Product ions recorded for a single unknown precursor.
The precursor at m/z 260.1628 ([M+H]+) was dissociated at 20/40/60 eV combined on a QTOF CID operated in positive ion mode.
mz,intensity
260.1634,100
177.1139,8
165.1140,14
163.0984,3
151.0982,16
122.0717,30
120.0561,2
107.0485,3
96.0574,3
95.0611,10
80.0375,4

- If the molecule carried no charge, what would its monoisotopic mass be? 259.1545
- What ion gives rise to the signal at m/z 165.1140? C8H13N4+
- Deduce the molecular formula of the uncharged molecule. C12H17N7
- Propose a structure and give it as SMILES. Cc1nc2n(n1)CCN(c1ccnc(N(C)C)n1)C2
- Any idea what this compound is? N,N-dimethyl-4-{2-methyl-5H,6H,7H,8H-[1,2,4]triazolo[1,5-a]pyrazin-7-yl}pyrimidin-2-amine
